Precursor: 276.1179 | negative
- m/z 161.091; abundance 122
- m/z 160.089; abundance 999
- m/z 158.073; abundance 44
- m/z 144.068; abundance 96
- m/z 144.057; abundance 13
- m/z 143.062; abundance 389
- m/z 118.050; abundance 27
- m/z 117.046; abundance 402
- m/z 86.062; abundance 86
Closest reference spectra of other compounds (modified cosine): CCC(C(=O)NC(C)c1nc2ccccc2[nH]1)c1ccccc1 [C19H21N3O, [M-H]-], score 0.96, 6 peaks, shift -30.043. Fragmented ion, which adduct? [M-H]-. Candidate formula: C14H19N3OS. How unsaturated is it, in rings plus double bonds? 7. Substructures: amide, thioether, benzene ring, imidazole. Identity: N-[1-(1H-1,3-benzodiazol-2-yl)ethyl]-2-(methylsulfanyl)butanamide. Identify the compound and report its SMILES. CCC(SC)C(=O)NC(C)c1nc2ccccc2[nH]1. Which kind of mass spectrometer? Bruker timsTOF Pro 2. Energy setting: 40 eV. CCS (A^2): 168.7.
